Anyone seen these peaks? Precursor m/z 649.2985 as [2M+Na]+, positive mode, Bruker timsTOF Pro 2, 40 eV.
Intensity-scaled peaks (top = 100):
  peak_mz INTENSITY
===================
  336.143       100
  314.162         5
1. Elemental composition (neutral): C16H19N5O2
2. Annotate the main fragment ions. 336.143 C16H19N5NaO2+
